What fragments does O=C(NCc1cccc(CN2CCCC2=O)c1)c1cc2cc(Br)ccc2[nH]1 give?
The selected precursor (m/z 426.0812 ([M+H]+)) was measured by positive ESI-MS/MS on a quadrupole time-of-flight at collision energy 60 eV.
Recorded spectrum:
intense (> 30 %) at m/z 105.071.
moderate (5–30 %) at m/z 193.960, 221.956, 166.950, 218.098, 204.082, 77.040, 79.055, 103.055, 146.060, 217.089.
faint (≤ 5 %) at m/z 91.055, 143.038, 120.082, 117.057.
Ion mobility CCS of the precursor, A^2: 192.9
